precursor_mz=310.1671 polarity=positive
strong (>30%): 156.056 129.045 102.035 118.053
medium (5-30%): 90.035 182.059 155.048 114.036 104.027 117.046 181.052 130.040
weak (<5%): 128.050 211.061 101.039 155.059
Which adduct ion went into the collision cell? [M+H]+
Exact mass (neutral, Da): 309.1590
Which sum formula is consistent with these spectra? C17H19N5O
Parent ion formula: C17H20N5O+
Annotated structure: c1cc(C(=O)N(CC)CC(=C)C)ccc1-n1ncc(C#N)c1N
Instrument: Bruker timsTOF Pro 2
CE: 60 eV
CCS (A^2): 263.6
